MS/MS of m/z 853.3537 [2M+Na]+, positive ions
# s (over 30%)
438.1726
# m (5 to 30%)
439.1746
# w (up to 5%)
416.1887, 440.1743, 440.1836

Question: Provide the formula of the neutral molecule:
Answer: C21H23F2N5O2
Question: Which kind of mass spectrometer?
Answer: Bruker timsTOF Pro 2
Question: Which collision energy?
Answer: 40 eV
Question: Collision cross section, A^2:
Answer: 292.0
